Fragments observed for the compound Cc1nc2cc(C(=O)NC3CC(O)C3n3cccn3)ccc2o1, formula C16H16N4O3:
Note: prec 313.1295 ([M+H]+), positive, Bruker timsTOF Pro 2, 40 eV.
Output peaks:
w (below 5%) | 104.0503
m (5-30%) | 91.0191 / 132.0454
s (above 30% of base peak) | 160.0408
CCS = 174.1
